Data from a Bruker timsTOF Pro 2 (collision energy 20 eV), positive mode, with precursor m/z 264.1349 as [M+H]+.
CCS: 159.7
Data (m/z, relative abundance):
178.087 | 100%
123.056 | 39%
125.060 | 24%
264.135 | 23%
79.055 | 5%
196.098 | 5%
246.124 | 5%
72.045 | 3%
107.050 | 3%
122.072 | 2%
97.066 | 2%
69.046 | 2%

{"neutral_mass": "263.1270", "precursor_ion": "C13H18N3O3+", "fragments": "196.098 C10H14NO3+; 178.087 C10H12NO2+; 125.060 C7H9O2+; 123.056 C6H7N2O+; 79.055 C6H7+", "formula": "C13H17N3O3", "smiles": "O=C(CCn1cccn1)NC1CC2CC2(C(=O)O)C1"}
